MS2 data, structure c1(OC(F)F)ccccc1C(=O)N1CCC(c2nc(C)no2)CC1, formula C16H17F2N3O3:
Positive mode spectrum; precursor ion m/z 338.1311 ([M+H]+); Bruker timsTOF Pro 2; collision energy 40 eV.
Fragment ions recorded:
83.025:47 87.036:142 95.030:277 105.034:43 114.072:35 121.029:87 123.025:780 143.031:37 151.088:40 171.026:999 178.098:54 198.104:751
Collision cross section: 175.0
